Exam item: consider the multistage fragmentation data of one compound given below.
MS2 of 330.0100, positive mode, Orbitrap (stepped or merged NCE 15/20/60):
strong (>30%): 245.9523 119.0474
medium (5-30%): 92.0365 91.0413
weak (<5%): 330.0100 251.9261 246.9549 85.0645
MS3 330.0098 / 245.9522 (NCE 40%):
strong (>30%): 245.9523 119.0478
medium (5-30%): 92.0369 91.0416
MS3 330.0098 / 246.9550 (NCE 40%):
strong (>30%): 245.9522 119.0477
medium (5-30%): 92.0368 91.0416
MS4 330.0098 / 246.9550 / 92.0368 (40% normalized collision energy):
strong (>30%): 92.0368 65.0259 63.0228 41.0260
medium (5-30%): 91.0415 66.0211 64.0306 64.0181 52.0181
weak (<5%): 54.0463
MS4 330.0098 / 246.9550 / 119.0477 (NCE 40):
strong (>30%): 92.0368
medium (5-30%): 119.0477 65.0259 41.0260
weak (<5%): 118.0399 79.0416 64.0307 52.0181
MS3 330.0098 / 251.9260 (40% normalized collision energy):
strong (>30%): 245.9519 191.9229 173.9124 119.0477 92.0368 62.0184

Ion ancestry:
C11H13IN3O+, minus C5H8O gives C6H5IN3+
Q: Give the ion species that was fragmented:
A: [M+H]+
Q: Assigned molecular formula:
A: C11H12IN3O
Q: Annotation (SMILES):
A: Ic1nn(C2CCCCO2)c2cccnc12
